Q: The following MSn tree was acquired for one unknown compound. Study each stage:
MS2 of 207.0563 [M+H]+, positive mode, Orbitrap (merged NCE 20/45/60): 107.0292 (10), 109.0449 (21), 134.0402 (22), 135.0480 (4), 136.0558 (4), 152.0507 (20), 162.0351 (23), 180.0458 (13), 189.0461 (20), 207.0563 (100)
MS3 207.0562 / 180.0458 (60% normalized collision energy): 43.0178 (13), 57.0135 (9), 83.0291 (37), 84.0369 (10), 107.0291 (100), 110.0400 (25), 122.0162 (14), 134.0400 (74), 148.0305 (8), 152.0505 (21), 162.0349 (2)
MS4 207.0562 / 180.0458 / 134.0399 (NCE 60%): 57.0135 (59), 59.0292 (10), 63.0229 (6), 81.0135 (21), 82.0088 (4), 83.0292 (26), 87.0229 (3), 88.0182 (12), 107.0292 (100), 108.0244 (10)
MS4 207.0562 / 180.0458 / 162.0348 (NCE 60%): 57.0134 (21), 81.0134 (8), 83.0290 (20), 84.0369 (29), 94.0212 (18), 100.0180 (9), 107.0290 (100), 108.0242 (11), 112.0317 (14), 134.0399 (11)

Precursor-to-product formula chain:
C10H8FN2O2+, minus CHN gives C9H7FNO2+, minus CH2O2 gives C8H5FN+
C10H8FN2O2+, minus CHN gives C9H7FNO2+, minus H2O gives C9H5FNO+
FORMULA	C10H7FN2O2
SMILES	O=C(O)c1cc(F)ccc1-n1ccnc1
NAME	5-fluoro-2-(1H-imidazol-1-yl)benzoic acid
